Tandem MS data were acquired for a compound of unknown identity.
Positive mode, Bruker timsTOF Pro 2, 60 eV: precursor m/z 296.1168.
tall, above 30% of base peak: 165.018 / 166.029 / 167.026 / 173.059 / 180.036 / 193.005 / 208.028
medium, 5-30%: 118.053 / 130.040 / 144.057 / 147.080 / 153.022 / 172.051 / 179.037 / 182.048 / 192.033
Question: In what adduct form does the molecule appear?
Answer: [M+H]+
Question: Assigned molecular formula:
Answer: C14H18ClN3O2
Question: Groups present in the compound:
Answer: amide, benzene ring, imidazole, aryl chloride
Question: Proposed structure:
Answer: CCOC(CC)C(=O)Nc1nc2cc(Cl)ccc2n1C
Question: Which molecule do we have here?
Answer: N-(5-chloro-1-methyl-1H-1,3-benzodiazol-2-yl)-2-ethoxybutanamide
